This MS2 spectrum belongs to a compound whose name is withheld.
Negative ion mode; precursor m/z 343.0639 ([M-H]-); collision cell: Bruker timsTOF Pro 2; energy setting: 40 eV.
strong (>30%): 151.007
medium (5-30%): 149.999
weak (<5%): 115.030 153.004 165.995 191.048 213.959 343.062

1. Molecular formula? C13H17ClN4O3S
2. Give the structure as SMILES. CN1CCC(O)(CNS(=O)(=O)c2c[nH]c3ncc(Cl)cc23)C1
3. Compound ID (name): 5-chloro-N-[(3-hydroxy-1-methylpyrrolidin-3-yl)methyl]-1H-pyrrolo[2,3-b]pyridine-3-sulfonamide
